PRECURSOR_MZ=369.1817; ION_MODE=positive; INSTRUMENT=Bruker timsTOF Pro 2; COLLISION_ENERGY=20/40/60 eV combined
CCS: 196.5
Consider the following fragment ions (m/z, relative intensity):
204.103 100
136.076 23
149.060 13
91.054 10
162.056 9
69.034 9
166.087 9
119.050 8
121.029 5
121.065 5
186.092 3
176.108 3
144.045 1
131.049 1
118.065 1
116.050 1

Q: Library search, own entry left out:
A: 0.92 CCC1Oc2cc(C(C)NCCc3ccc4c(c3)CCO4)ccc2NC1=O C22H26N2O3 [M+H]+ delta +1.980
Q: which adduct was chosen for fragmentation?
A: [M+H]+
Q: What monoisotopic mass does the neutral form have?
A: 368.1736
Q: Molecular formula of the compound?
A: C21H24N2O4
Q: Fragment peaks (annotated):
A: 204.103 C12H14NO2+; 166.087 C9H12NO2+; 162.056 C9H8NO2+; 149.060 C9H9O2+; 136.076 C8H10NO+; 119.050 C8H7O+; 91.054 C7H7+; 69.034 C4H5O+
Q: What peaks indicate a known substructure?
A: 91.054 = benzyl/tropylium
Q: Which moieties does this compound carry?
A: amide; lactam; benzene ring
Q: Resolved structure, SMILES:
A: c1cccc(OCC)c1C(=O)NC(C)c1ccc2c(c1)OC(CC)C(=O)N2
Q: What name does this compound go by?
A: 2-ethoxy-N-[1-(2-ethyl-3-oxo-3,4-dihydro-2H-1,4-benzoxazin-7-yl)ethyl]benzamide
